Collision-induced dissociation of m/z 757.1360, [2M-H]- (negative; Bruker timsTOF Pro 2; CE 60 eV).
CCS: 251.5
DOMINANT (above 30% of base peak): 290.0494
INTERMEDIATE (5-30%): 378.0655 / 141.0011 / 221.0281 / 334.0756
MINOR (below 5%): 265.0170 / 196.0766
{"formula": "C17H17NO7S", "fragments": "378.0655 C17H16NO7S-; 334.0756 C16H16NO5S-; 290.0494 C14H12NO4S-; 221.0281 C11H9O3S-; 141.0011 C6H5O2S-", "groups": "carboxylic acid; amide; sulfone; benzene ring; morpholine; furan", "smiles": "C1C(C(=O)O)OCCN1C(=O)c1occc1CS(=O)(=O)c1ccccc1"}
